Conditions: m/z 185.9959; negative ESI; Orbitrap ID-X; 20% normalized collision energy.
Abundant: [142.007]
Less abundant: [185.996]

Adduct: [M-H]-
Formula: C7H6ClNO3
Precursor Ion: C7H5ClNO3-
Fragments: 142.007 C6H5ClNO-
Neutral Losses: CO2 (carbon dioxide) to 142.007
Smiles: COc1nccc(C(=O)O)c1Cl
Name: 3-Chloro-2-methoxyisonicotinic acid
